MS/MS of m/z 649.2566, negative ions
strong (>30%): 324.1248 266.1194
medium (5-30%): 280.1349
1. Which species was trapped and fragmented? [2M-H]-
2. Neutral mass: 325.1314
3. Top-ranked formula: C19H19NO4
4. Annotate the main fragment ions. 324.1248 C19H18NO4-, 280.1349 C18H18NO2-, 266.1194 C17H16NO2-
5. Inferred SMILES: C(Oc1cccc(C(=O)N2Cc3ccccc3CC2C)c1)C(=O)O
6. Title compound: 2-[3-(3-methyl-1,2,3,4-tetrahydroisoquinoline-2-carbonyl)phenoxy]acetic acid
7. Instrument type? Bruker timsTOF Pro 2
8. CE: 40 eV
9. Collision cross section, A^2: 243.6
